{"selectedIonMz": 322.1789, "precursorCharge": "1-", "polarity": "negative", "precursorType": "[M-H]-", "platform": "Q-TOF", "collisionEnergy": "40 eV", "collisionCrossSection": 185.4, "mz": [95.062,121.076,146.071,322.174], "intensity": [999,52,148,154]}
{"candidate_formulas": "C19H24F3N (+0.3 ppm), C17H21N7 (+1.0 ppm), C9H22F5N7 (+1.5 ppm), C13H29N3O4S (-5.3 ppm); 24 CHNOPSFCl formulas within 10 ppm", "formula": "C17H21N7", "precursor_ion": "C17H20N7-", "fragments": "121.076 C7H9N2-, 95.062 C5H7N2-", "smiles": "Cc1cc(C)n(-c2cncc(NCc3ccnc(N(C)C)c3)n2)n1", "name": "6-(3,5-dimethyl-1H-pyrazol-1-yl)-N-{[2-(dimethylamino)pyridin-4-yl]methyl}pyrazin-2-amine"}
